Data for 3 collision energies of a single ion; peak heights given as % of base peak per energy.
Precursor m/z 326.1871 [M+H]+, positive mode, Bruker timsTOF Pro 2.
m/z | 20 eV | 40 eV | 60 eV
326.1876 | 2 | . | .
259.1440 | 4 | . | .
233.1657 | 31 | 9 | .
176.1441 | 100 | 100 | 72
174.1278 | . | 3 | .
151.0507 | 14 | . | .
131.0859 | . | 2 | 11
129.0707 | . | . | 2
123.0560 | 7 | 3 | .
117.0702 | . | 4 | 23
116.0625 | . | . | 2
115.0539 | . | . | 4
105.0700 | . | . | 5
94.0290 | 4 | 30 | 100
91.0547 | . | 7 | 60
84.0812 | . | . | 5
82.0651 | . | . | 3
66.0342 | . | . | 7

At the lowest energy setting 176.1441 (C12H18N+) is the base peak; at the highest, 94.0290 (C5H4NO+) is.
Fragment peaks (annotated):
233.1657 C14H21N2O+, 176.1441 C12H18N+, 151.0507 C7H7N2O2+, 131.0859 C10H11+, 117.0702 C9H9+, 94.0290 C5H4NO+, 91.0547 C7H7+
Formula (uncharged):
C19H23N3O2
Putative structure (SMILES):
O=C(NCC(=O)N1CCC(Cc2ccccc2)CC1)c1ccc[nH]1
